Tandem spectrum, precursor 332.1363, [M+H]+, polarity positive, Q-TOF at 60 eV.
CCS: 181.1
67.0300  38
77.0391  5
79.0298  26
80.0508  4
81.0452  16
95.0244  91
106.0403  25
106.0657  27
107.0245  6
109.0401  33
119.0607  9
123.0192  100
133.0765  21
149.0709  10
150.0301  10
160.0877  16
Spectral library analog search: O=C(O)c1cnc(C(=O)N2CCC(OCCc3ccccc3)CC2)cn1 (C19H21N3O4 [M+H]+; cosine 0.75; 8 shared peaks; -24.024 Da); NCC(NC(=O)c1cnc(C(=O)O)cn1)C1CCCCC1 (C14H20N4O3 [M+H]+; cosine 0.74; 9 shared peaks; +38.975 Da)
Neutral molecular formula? C15H17N5O4
Note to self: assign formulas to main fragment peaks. 123.0192 C5H3N2O2+, 109.0401 C5H5N2O+, 95.0244 C4H3N2O+, 79.0298 C4H3N2+, 67.0300 C3H3N2+
Resolved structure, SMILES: O=C(O)c1cnc(C(=O)NC(c2nc(C3CC3)no2)C(C)C)cn1
